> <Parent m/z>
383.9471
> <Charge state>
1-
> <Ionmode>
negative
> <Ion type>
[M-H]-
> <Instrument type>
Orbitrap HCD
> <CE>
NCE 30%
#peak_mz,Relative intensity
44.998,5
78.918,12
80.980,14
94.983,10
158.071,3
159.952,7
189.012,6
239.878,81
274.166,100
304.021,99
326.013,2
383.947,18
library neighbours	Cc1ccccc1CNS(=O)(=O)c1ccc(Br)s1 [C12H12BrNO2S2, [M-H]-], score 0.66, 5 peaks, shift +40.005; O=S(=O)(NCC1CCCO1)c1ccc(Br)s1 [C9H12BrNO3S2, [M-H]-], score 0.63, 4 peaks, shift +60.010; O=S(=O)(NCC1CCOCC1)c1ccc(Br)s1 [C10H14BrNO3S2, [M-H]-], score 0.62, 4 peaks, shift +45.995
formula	C13H12BrN3O2S2
fragments	304.021 C13H10N3O2S2-; 239.878 C4H3BrNO2S2-; 80.980 C4HS-; 78.918 Br-
diagnostic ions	78.918 = bromide
smiles	O=S(=O)(NCCc1c[nH]c2ncccc12)c1ccc(Br)s1
name	5-BROMO-N-(2-{1H-PYRROLO[2,3-B]PYRIDIN-3-YL}ETHYL)THIOPHENE-2-SULFONAMIDE
